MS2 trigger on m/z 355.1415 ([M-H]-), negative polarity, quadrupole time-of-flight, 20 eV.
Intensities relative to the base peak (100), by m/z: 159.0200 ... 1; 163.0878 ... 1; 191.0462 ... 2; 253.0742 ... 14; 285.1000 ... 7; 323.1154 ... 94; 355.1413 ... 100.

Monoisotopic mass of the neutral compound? 356.1485
Which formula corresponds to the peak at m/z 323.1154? C17H15N4O3-
What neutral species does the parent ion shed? CH4O (methanol) to 323.1154
Determine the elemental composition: C18H20N4O4
Proposed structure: COC(=O)Nc1cccc(NC(=O)c2ccnc(NC(=O)C(C)C)c2)c1
Common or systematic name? methyl N-{3-[2-(2-methylpropanamido)pyridine-4-amido]phenyl}carbamate
